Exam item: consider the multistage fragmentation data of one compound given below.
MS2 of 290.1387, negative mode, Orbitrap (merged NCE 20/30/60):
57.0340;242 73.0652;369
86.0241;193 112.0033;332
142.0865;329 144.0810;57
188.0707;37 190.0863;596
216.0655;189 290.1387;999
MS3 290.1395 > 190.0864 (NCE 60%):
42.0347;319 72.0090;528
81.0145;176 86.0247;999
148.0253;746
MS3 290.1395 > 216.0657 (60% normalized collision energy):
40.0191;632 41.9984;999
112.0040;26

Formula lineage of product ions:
C16H20NO4- -(C5H8O2)-> C11H12NO2-
C16H20NO4- -(C4H10O)-> C12H10NO3-
Adduct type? [M-H]-
What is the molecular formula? C16H21NO4
Identify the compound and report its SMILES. CC(C)(C)OC(=O)N1CC(c2ccccc2)CC1C(=O)O
